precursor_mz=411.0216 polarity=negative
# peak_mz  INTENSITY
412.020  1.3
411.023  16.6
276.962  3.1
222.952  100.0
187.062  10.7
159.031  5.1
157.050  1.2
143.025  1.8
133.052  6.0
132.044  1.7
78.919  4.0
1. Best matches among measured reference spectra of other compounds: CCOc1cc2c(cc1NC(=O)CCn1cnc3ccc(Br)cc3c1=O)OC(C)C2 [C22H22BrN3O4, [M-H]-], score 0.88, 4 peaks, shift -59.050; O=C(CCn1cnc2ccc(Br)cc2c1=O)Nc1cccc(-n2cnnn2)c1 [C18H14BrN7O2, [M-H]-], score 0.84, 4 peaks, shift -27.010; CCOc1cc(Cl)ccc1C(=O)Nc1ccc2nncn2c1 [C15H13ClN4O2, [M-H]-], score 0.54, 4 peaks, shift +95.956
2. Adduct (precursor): [M-H]-
3. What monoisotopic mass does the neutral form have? 412.0283
4. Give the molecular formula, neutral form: C17H13BrN6O2
5. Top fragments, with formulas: 222.952 C8H4BrN2O-; 187.062 C9H7N4O-; 159.031 C7H3N4O-; 133.052 C6H5N4-; 78.919 Br-
6. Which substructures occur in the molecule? amide; benzene ring; pyrimidine; aryl bromide
7. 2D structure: O=C(CCn1cnc2ccc(Br)cc2c1=O)Nc1ccc2[nH]nnc2c1
8. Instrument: Bruker timsTOF Pro 2
9. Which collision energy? 40 eV
10. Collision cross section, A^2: 192.1
